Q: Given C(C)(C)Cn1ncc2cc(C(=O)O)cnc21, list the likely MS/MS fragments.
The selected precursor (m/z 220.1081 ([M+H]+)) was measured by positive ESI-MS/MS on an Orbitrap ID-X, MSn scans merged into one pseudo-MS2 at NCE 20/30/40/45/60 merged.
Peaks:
53.0385 = 76;
57.0697 = 21 = C4H9+;
63.0228 = 21;
65.0385 = 139;
80.0493 = 114;
92.0494 = 56;
108.0443 = 94;
118.0400 = 93 = C6H4N3+;
120.0556 = 52 = C6H6N3+;
136.0396 = 77;
136.0504 = 180 = C6H6N3O+;
164.0455 = 999 = C7H6N3O2+;
220.1080 = 468 = C11H14N3O2+
